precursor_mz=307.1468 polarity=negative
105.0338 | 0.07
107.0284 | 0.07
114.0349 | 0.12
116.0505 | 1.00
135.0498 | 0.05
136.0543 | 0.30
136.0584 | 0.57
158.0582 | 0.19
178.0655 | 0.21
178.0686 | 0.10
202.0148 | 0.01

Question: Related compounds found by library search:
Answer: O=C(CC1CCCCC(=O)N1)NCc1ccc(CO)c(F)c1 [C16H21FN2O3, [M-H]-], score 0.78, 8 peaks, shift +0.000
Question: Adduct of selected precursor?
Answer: [M+CH3COO]-
Question: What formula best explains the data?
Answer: C14H17FN2O
Question: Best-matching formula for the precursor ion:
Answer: C16H20FN2O3-
Question: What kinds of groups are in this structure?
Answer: amide; secondary amine; benzene ring; pyrrolidine; aryl fluoride
Question: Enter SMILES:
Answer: O=C(C1CCCN1)N1CCc2cc(F)ccc2C1
Question: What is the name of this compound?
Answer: 6-fluoro-2-(pyrrolidine-2-carbonyl)-1,2,3,4-tetrahydroisoquinoline
Question: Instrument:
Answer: Bruker timsTOF Pro 2
Question: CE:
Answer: 60 eV
Question: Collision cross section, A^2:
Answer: 174.4
